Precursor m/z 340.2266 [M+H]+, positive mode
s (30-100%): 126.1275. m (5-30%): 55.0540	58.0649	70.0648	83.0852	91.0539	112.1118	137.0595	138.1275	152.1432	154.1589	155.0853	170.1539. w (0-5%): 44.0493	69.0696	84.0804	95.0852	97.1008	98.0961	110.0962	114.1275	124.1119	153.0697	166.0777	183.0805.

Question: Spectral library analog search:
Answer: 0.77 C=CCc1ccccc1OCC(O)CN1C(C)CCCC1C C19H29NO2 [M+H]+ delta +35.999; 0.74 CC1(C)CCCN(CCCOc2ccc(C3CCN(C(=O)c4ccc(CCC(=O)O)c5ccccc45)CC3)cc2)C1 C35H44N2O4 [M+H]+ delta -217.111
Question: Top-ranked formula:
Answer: C22H29NO2
Question: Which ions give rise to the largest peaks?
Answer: 152.1432 C10H18N+; 126.1275 C8H16N+; 112.1118 C7H14N+
Question: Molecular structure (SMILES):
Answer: CC1CC(C)CN(CC(O)COc2ccc(-c3ccccc3)cc2)C1
Question: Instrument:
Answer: Orbitrap ID-X
Question: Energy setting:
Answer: 60% (normalized)
